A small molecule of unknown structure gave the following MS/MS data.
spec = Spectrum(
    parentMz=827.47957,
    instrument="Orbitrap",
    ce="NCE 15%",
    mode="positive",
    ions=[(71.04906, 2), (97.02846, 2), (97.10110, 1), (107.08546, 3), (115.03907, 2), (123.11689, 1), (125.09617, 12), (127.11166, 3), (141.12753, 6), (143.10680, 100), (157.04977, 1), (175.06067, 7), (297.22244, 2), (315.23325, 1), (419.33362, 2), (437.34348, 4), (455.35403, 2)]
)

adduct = [M+H]+
formula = C43H70O15
class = Steroids and steroid derivatives / Steroidal glycosides
smiles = C1(O)C(OC2CCC34CC35CCC3(C)C(C6(C)CCC(C(C)(C)O)O6)C(O)CC3(C)C5CC(OC3OC(CO)C(O)C(O)C3O)C4C2(C)C)OCC(O)C1OC(C)=O
name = Isoastragaloside II
